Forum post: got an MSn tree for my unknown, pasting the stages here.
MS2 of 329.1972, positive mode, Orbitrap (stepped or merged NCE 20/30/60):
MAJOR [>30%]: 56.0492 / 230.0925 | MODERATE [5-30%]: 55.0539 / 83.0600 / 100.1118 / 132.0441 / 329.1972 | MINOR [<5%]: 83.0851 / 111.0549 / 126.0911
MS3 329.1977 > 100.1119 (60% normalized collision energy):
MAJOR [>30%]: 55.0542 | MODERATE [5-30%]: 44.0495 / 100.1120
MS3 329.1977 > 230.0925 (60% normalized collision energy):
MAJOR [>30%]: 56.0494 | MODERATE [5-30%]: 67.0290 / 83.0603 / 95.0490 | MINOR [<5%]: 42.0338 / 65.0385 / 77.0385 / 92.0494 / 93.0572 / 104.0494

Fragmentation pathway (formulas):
C18H25N4O2+ -(C12H11N3O2)-> C6H14N+
C18H25N4O2+ -(C6H13N)-> C12H12N3O2+
ADDUCT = [M+H]+
FORMULA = C18H24N4O2
SMILES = Cc1c(NC(=O)N2CCC(C)CC2)c(=O)n(-c2ccccc2)n1C
